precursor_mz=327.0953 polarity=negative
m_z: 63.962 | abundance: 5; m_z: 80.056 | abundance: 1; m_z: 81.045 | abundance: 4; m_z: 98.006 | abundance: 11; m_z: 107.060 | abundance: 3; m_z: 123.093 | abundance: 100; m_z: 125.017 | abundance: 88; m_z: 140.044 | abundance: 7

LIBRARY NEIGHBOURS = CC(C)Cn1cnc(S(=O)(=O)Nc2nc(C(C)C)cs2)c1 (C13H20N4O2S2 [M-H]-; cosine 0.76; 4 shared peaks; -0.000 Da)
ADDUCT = [M-H]-
FORMULA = C13H20N4O2S2
FRAGMENTS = 125.017 C5H5N2S-; 123.093 C7H11N2-; 63.962 O2S-
SMILES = CC(C)Cn1cnc(S(=O)(=O)Nc2ncc(C(C)C)s2)c1
INSTRUMENT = Bruker timsTOF Pro 2
COLLISION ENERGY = 60 eV
CCS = 263.3
